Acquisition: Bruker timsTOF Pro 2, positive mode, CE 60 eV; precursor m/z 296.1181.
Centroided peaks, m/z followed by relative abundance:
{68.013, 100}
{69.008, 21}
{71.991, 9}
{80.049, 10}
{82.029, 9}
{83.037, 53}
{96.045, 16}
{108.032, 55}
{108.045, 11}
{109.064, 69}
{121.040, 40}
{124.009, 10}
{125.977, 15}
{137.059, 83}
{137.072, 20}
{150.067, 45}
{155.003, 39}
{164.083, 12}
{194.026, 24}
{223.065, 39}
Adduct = [M+H]+
Candidate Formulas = C20H13N3 (-0.4 ppm), C12H17N5O2S (+1.8 ppm), C7H12F3N9O (-2.9 ppm), C7H17F4N5OS (+6.2 ppm), C15H19FNO2P (-9.9 ppm); 29 CHNOPSFCl formulas within 10 ppm
Formula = C12H17N5O2S
Rdbe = 7
Smiles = CCCc1cc(=O)n2nc(NCC(=O)NCC)sc2n1
